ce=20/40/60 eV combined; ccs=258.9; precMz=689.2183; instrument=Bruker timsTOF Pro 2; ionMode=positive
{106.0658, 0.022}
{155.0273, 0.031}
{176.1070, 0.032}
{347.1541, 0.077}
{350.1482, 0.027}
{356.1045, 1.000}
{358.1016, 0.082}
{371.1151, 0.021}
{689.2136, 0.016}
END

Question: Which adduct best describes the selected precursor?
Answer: [2M+Na]+
Question: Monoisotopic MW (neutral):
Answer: 333.1147
Question: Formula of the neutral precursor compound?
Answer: C16H19N3O3S
Question: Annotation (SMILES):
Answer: CS(C)(=O)=NC(=O)c1ccc(NC(=O)C2(C#N)CCCC2)cc1
